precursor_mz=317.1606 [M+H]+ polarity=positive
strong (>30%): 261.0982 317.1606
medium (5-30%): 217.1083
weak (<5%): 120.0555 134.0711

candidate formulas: C14H22F2N4S (0.0 ppm), C16H20N4O3 (-0.7 ppm), C15H28Cl2F2 (-0.9 ppm), C9H26ClN6O2P (-3.2 ppm); 20 CHNOPSFCl formulas within 5 ppm
formula: C16H20N4O3
fragments: 261.0982 C12H13N4O3+, 217.1083 C11H13N4O+
neutral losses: C4H8 (butene) to 261.0982, C5H8O2 (a Boc group, as isobutene + CO2) to 217.1083
smiles: CC(C)(C)OC(=O)N1CC(Cc2nc(-c3ccncc3)no2)C1
instrument: Orbitrap ID-X
collision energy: 20% (normalized)
